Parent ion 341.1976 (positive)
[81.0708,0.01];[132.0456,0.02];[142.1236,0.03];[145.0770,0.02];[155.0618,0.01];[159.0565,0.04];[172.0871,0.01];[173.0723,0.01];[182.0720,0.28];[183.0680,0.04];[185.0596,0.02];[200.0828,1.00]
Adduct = [M+H]+
Neutral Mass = 340.1899
Candidate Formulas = C16H33FO2S2 (-0.8 ppm), C19H24N4O2 (+1.2 ppm), C11H28N6O4S (+3.1 ppm), C9H25FN10OS (-4.2 ppm), C15H30ClFN2O3 (-7.6 ppm); 38 CHNOPSFCl formulas within 10 ppm
Formula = C19H24N4O2
Smiles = Cn1cc(NC(=O)N2CCOC3(CCCC3)C2)c(-c2ccccc2)n1
Instrument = Bruker timsTOF Pro 2
Collision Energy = 40 eV
Ccs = 188.1
